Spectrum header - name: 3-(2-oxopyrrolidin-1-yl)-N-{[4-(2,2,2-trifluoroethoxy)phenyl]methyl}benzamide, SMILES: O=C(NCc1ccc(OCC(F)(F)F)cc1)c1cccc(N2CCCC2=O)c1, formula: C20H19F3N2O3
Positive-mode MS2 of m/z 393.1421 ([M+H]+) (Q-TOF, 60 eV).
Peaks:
strong (>30%): 189.053 107.049
medium (5-30%): 78.047 160.076 106.041
weak (<5%): 77.039 188.071 83.011 91.055
